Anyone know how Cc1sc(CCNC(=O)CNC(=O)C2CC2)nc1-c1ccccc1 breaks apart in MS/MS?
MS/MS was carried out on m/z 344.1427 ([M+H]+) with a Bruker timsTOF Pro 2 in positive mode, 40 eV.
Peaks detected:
# major (> 30 %)
190.069 [C11H12NS+]	202.069 [C12H12NS+]
# moderate (5–30 %)
69.034 [C4H5O+]	149.043	204.066	219.096 [C12H15N2S+]
# minor (≤ 5 %)
98.061 [C5H8NO+]	134.019	192.066	229.080 [C13H13N2S+]
